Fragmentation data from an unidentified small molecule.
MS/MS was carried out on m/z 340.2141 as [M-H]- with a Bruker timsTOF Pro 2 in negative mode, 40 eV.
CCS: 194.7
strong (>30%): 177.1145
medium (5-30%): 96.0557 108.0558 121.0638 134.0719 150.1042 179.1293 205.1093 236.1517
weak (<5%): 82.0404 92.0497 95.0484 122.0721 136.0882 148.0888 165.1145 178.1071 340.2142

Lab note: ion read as [M-H]-, so M = 340.2141 + 1.0073 = 341.2214 Da.
For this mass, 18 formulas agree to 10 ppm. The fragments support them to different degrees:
C19H27N5O -0.5 ppm, 99%
C16H28FN5O2 -3.9 ppm, 99%
C17H32N3O2P -5.4 ppm, 99%
Fragment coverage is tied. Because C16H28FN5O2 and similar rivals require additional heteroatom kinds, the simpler C19H27N5O is chosen (-0.5 ppm; RDBE 9).
Explaining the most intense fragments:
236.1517 C11H18N5O-, loss of C8H8
205.1093 C10H13N4O-, loss of C9H13N
177.1145 C9H13N4-, loss of C10H13NO
150.1042 C8H12N3-, loss of C11H14N2O
108.0558 C5H6N3-, loss of C14H20N2O
Substructures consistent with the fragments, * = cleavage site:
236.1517 *N(C)C(=O)CN1CCCCC1c1n[nH]c(C)n1
205.1093 *C(=O)CN1CCCCC1c1n[nH]c(C)n1
177.1145 *CN1CCCCC1c1n[nH]c(C)n1
150.1042 *CCCCC(*)c1n[nH]c(C)n1
Spectrum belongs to N-methyl-2-[2-(5-methyl-1H-1,2,4-triazol-3-yl)piperidin-1-yl]-N-[(2-methylphenyl)methyl]acetamide (C19H27N5O); structure given as Cc1nc(C2CCCCN2CC(=O)N(C)Cc2ccccc2C)n[nH]1.
WARNING: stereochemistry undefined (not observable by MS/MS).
